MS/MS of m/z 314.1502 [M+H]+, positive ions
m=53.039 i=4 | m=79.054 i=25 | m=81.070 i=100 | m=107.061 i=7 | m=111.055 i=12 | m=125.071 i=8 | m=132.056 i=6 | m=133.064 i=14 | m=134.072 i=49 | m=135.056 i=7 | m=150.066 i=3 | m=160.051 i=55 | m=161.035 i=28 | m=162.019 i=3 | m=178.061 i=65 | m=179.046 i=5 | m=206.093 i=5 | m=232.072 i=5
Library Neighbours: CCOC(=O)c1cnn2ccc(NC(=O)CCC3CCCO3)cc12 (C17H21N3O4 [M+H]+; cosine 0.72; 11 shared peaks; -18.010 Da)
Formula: C17H19N3O3
Rdbe: 10
Groups: ester; amide; pyridine; pyrazole
Smiles: CCOC(=O)c1cnn2ccc(NC(=O)C3CC=CCC3)cc12
Instrument: Orbitrap ID-X
Collision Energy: NCE 60%
